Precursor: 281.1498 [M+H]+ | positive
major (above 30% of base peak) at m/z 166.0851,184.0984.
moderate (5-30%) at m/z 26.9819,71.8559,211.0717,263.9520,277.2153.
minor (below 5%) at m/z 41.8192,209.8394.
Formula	C14H20N2O4
Smiles	CCC(CC)c1cc(C(=O)N(CC(=O)O)C2CC2)on1
Instrument	Bruker timsTOF Pro 2
Collision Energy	20 eV
Ccs	239.9
